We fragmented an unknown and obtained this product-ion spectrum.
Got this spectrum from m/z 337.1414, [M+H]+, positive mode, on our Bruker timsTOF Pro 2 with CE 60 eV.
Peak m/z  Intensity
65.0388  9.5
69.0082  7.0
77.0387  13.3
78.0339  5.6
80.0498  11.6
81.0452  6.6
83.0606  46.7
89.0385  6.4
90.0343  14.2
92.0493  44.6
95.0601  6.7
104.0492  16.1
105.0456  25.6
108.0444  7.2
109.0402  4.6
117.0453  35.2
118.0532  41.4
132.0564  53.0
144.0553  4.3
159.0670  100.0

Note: [M+H]+ assumed; M = 337.1414 - 1.0073 = 336.1341 Da.
68 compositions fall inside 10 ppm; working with C17H16N6O2 (+1.9 ppm; RDBE 13).
Diagnostic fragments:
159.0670 C8H7N4+, loss of C9H10N2O2
118.0532 C7H6N2+, loss of C10H11N4O2
117.0453 C7H5N2+, loss of C10H12N4O2
108.0444 C6H6NO+, loss of C11H11N5O
105.0456 C6H5N2+, loss of C11H12N4O2
95.0601 C5H7N2+, loss of C12H10N4O2
83.0606 C4H7N2+, loss of C13H10N4O2
77.0387 C6H5+, loss of C11H12N6O2; phenyl
69.0082 C2HN2O+, loss of C15H16N4O
Compound: c1ccc2c(-c3noc(CCCc4nc(C5CC5)no4)n3)n[nH]c2c1; Formula: C17H16N6O2
